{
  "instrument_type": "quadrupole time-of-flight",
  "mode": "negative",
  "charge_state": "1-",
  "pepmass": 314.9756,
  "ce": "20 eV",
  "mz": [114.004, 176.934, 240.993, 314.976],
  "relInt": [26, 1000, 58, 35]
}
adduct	[M-H]-
neutral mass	315.9840
candidate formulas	C9H10ClFO7S (+2.8 ppm), C13H7F3O2S2 (-3.4 ppm), C12H10Cl2N2O2S (-3.6 ppm); 85 CHNOPSFCl formulas within 10 ppm
formula	C12H10Cl2N2O2S
groups	amide; thioether; benzene ring; aryl chloride
smiles	Cc1cc(NC(=O)CSc2c(Cl)cccc2Cl)on1
